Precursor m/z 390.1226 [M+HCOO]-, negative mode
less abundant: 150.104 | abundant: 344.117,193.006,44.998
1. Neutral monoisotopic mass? 345.1244
2. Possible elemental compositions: C18H20ClN3O2 (0.0 ppm), C16H16FN5O3 (+2.0 ppm), C13H21Cl2N7 (+2.5 ppm), C16H19N5O2S (-4.5 ppm); 29 CHNOPSFCl formulas within 5 ppm
3. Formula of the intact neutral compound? C18H20ClN3O2
4. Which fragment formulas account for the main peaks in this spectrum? 344.117 C18H19ClN3O2-, 193.006 C10H6ClO2-, 150.104 C8H12N3-
5. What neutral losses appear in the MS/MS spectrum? CH2O2 (formic acid from the adduct) to 344.117
6. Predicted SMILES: O=C(Cc1cc(Cl)cc2c1OCC2)N1CCCC(c2ccn[nH]2)C1
7. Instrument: Orbitrap ID-X
8. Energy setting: 20% (normalized)
